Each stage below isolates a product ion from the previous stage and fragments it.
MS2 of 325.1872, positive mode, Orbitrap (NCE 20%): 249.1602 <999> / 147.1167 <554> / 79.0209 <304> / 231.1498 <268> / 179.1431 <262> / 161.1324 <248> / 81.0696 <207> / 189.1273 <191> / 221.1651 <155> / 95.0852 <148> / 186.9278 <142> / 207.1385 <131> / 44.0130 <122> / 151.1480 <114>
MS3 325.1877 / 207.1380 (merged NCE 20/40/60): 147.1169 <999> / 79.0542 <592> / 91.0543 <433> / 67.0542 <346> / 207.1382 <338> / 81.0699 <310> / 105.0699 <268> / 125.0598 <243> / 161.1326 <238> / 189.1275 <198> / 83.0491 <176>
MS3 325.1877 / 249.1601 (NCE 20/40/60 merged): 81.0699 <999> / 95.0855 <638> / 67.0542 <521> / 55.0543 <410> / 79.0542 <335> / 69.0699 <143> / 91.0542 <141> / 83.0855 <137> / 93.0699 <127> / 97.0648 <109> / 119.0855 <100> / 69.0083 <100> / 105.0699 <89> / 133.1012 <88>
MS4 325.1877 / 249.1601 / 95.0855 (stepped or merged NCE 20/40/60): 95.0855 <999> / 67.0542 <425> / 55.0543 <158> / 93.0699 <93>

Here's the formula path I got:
C15H25N4O4+, minus CH4N2O2 gives C14H21N2O2+, minus C7H10N2O2 gives C7H11+
- What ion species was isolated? [M+H]+
- Which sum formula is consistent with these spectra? C15H24N4O4
- Structural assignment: NC(=O)c1noc(C(CCCC2CCCCC2)CC(=O)NO)n1
